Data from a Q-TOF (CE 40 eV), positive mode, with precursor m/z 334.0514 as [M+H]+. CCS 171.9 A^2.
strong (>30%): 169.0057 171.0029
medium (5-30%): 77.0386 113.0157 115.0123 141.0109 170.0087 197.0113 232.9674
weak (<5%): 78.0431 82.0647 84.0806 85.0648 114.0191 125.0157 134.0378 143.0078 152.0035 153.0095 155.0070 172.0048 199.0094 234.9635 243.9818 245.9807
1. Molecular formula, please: C13H16ClNO5S
2. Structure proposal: Cc1c(Cl)cc(S(=O)(=O)N2CCC(O)C2C)cc1C(=O)O
